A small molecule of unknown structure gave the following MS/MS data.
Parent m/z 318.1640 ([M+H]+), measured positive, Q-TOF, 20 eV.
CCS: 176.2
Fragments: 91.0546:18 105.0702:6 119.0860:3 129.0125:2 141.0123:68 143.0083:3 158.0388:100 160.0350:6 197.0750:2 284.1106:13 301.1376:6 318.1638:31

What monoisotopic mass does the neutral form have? 317.1562
Calculated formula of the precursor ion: C17H24N3OS+
What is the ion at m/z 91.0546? C7H7+
Structurally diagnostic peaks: 91.0546 = benzyl/tropylium
Give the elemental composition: C17H23N3OS
Sum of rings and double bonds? 8
Resolved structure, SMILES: CCCC(CCc1ccccc1)NC(=O)c1csc(CN)n1
Name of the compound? 2-(aminomethyl)-N-(1-phenylhexan-3-yl)-1,3-thiazole-4-carboxamide
